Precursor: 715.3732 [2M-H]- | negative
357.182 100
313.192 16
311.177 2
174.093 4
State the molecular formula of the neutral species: C20H26N2O4. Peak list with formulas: 357.182 C20H25N2O4-; 313.192 C19H25N2O2-; 174.093 C11H12NO-. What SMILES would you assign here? O=C(O)CCC1CCCN(C(=O)c2ccc(N3CCCCC3=O)cc2)C1. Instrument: Bruker timsTOF Pro 2. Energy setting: 60 eV. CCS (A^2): 263.9.
